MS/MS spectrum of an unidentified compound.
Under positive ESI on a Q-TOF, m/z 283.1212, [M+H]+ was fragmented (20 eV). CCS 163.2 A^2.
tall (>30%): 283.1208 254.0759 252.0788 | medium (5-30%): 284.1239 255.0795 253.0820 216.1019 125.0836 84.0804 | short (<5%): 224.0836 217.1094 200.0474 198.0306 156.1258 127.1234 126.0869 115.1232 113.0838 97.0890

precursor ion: C14H20ClN2O2+
fragments: 252.0788 C13H15ClNO2+; 216.1019 C13H14NO2+; 127.1234 C7H15N2+; 125.0836 C7H11NO+; 84.0804 C5H10N+
neutral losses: CH5N (methylamine) to 252.0788
formula: C14H19ClN2O2
rdbe: 6
name: 2-(2-chlorophenoxy)-1-{2-[(methylamino)methyl]pyrrolidin-1-yl}ethan-1-one
smiles: CNCC1CCCN1C(=O)COc1ccccc1Cl
